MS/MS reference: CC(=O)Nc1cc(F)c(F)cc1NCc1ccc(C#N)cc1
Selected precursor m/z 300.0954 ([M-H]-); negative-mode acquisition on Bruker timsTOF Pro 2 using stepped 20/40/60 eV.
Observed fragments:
above 30% of base peak: 116.051 [C8H6N-], 258.082
5-30%: 142.034 [C6H4F2N2-], 300.099
below 5%: 238.084
CCS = 178.6
